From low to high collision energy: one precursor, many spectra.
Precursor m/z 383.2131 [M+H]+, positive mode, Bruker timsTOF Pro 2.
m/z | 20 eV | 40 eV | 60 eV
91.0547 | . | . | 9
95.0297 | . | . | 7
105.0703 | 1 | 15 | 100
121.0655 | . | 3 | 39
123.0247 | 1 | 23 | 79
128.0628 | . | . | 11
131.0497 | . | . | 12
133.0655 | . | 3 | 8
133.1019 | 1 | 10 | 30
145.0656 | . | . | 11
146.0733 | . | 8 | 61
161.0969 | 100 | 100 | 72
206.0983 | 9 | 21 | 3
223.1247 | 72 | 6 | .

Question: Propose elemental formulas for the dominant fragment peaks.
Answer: 223.1247 C12H16FN2O+; 206.0983 C12H13FNO+; 131.0497 C9H7O+; 123.0247 C7H4FO+; 105.0703 C8H9+
Question: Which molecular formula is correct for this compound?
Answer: C23H27FN2O2
Question: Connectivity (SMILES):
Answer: Cc1ccc2c(c1)OCCCC2NC1CCN(C(=O)c2ccccc2F)CC1
